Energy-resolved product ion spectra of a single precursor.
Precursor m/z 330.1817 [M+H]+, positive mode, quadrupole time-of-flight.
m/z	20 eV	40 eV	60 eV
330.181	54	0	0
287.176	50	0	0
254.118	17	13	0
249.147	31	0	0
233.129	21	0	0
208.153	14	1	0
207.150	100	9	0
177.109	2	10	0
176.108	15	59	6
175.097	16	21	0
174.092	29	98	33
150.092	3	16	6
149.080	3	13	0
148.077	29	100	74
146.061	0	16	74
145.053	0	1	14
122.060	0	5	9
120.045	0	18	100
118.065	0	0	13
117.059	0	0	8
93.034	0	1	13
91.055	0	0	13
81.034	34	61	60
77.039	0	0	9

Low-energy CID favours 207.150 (C12H19N2O+), whereas high-energy CID favours 120.045 (C7H6NO+).
Key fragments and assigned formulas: 233.129 C13H17N2O2+; 207.150 C12H19N2O+; 176.108 C11H14NO+; 174.092 C11H12NO+; 150.092 C9H12NO+; 148.077 C9H10NO+; 146.061 C9H8NO+; 145.053 C9H7NO+. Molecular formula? C18H23N3O3. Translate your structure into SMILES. CCN1CC(CN(C)C(=O)NCc2ccco2)Oc2ccccc21. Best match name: 1-[(4-ethyl-3,4-dihydro-2H-1,4-benzoxazin-2-yl)methyl]-3-[(furan-2-yl)methyl]-1-methylurea.
